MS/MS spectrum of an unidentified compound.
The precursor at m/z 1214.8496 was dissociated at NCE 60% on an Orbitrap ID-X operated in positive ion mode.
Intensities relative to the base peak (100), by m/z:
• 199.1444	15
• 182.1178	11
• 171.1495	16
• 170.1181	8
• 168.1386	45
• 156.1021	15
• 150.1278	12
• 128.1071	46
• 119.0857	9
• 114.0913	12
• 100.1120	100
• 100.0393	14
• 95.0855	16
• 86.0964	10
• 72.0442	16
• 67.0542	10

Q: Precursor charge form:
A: [M+H]+
Q: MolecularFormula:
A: C63H111N11O12
Q: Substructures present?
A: lactam; alcohol
Q: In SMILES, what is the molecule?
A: C=CC=CCC(C)C(O)C1C(=O)NC(CC)C(=O)N(C)CC(=O)N(C)C(CC(C)C)C(=O)NC(C(C)C)C(=O)N(C)C(CC(C)C)C(=O)NC(C)C(=O)NC(C)C(=O)N(C)C(CC(C)C)C(=O)N(C)C(CC(C)C)C(=O)N(C)C(C(C)C)C(=O)N1C
Q: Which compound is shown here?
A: Voclosporin
